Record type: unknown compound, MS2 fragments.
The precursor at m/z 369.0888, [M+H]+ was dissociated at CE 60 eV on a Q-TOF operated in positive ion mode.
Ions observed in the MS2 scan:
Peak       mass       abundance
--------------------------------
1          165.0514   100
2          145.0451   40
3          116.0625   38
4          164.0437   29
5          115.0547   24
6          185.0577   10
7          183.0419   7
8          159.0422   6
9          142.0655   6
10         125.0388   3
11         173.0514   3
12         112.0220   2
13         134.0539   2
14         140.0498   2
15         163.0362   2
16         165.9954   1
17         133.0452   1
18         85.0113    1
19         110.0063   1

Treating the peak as [M+H]+ leaves a neutral of 369.0888 - 1.0073 = 368.0815 Da.
Formula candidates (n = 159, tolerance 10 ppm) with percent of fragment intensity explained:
C12H13FN8O3S 0.0 ppm, 100%
C16H14F2N2O6 -1.3 ppm, 100%
C17H15F3N2O2S +2.4 ppm, 100%
Fragment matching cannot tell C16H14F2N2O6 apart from C17H15F3N2O2S; the correct formula is C17H15F3N2O2S (+2.4 ppm, RDBE 10).
Assigned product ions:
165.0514 C10H7F2+, loss of C7H9FN2O2S
164.0437 C10H6F2+, loss of C7H10FN2O2S
145.0451 C10H6F+, loss of C7H10F2N2O2S
116.0625 C9H8+, loss of C8H8F3N2O2S
115.0547 C9H7+, loss of C8H9F3N2O2S
Q: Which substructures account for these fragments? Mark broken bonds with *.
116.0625 *c1cccc(C2(*)CC2)c1
115.0547 *c1cccc(C2(*)CC2)c1
Final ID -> Cc1sc(C(N)=O)cc1NC(=O)C1(c2cccc(C(F)(F)F)c2)CC1 | C17H15F3N2O2S
